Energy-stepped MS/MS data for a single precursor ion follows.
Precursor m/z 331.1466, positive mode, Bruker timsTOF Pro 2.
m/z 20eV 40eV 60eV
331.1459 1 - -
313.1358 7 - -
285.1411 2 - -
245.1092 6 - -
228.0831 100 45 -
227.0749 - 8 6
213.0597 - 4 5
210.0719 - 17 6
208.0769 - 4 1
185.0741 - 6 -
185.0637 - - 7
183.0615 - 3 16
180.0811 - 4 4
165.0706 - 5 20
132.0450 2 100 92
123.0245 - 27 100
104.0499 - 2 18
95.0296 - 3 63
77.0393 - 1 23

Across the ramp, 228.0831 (C14H11FNO+) is the base peak at the low end and 123.0245 (C7H4FO+) at the high end.
Adduct	[M+H]+
Fragments	228.0831 C14H11FNO+; 210.0719 C14H9FN+; 123.0245 C7H4FO+; 104.0499 C7H6N+; 95.0296 C6H4F+
Formula	C18H19FN2O3
Smiles	CC(C)(O)C(=O)NCc1cccc(NC(=O)c2cccc(F)c2)c1
